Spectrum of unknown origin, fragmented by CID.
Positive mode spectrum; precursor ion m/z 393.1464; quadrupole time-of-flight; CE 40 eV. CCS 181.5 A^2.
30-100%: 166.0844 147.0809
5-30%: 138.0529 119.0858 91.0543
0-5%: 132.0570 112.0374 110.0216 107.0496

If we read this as [M+H]+, the neutral should be 393.1464 - 1.0073 = 392.1391 Da.
Elemental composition C17H23F3N2O3S (+2.5 ppm, RDBE 6), picked from 145 formulas within 10 ppm.
Interpreting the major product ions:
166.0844 C7H11F3N+, loss of C10H13NO3S
147.0809 C10H11O+, loss of C7H13F3N2O2S
138.0529 C5H7F3N+, loss of C12H17NO3S
119.0858 C9H11+, loss of C8H13F3N2O3S
91.0543 C7H7+, loss of C10H17F3N2O3S; benzyl/tropylium
Putative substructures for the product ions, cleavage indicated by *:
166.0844 *C1CCN(CC(F)(F)F)CC1
147.0809 *CCc1ccc2c(c1)CCO2
Formula C17H23F3N2O3S - structure O=S(=O)(CCc1ccc2c(c1)CCO2)NC1CCN(CC(F)(F)F)CC1.
